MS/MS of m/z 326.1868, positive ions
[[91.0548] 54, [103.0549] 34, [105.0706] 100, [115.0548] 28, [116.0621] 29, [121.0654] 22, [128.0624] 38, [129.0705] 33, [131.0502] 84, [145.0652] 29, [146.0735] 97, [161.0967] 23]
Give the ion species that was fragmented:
[M+H]+
Molecule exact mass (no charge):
325.1790
Q: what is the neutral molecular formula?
C19H23N3O2
What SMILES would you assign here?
COc1cc(C2(C(=O)Nc3cnn(CC4CC4)c3)CC2)ccc1C
Instrument:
Bruker timsTOF Pro 2
CE:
60 eV
CCS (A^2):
191.1
